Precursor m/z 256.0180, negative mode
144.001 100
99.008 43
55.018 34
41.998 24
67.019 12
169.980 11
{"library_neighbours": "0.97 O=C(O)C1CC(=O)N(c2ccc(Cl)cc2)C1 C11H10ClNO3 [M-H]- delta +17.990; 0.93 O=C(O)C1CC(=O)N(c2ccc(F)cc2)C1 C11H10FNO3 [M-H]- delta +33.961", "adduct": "[M-H]-", "formula": "C11H9ClFNO3", "diagnostic_ions": "41.998 = cyanate", "rdbe": "7", "smiles": "O=C(O)C1CC(=O)N(c2ccc(Cl)c(F)c2)C1", "instrument": "Orbitrap ID-X", "collision_energy": "60% (normalized)"}
